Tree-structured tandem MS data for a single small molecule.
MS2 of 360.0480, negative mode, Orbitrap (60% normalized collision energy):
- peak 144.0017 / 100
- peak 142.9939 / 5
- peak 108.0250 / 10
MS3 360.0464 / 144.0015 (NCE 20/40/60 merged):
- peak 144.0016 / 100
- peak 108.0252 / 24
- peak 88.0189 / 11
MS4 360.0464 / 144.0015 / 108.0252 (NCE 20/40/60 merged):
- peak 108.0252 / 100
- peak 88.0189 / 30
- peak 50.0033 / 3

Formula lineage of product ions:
C15H16ClFNO4S-, minus C9H12O4S gives C6H4ClFN-, minus ClH gives C6H3FN-
Give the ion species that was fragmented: [M-H]-
What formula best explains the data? C15H17ClFNO4S
Into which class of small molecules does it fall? Sulfanilides
Annotated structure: c1cc(F)cc(Cl)c1NS(=O)(=O)C1CCCC=C1C(=O)OCC
